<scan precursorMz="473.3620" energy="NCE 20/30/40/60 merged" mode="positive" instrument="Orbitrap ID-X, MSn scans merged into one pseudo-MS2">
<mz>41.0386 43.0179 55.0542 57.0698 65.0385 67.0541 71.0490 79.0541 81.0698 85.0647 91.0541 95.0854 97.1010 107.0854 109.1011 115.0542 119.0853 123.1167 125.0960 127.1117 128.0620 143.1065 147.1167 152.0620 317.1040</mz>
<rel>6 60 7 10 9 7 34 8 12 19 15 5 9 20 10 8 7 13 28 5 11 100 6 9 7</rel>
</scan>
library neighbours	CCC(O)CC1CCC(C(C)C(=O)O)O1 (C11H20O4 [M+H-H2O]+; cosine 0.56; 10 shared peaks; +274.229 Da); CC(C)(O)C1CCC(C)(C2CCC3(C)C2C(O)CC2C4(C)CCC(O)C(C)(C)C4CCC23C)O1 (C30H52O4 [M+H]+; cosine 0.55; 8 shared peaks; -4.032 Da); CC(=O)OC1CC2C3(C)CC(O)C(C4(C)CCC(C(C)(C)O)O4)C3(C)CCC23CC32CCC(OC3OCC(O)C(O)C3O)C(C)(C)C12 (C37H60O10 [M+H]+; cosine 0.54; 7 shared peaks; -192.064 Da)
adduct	[M+H-H2O]+
candidate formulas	C25H51ClN4O3 (+0.7 ppm), C30H50O5 (-1.1 ppm), C23H50N6O3S (-2.5 ppm), C31H54S2 (-2.9 ppm), C23H48ClFN8 (-4.4 ppm); 19 CHNOPSFCl formulas within 5 ppm
formula	C30H50O5
fragments	143.1065 C8H15O2+; 71.0490 C4H7O+; 43.0179 C2H3O+
rdbe	6
np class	Terpenoids; Triterpenoids
name	Cycloastragenol
smiles	CC(C)(O)C1CCC(C)(C2C(O)CC3(C)C4CC(O)C5C(C)(C)C(O)CCC56CC46CCC23C)O1
